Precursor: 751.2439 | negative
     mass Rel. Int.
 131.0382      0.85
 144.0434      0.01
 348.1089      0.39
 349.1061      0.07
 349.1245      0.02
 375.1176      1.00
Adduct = [2M-H]-
Neutral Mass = 376.1245
Formula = C22H20N2O2S
Precursor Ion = C44H39N4O4S2-
Instrument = Bruker timsTOF Pro 2
Collision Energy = 40 eV
Ccs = 265.6
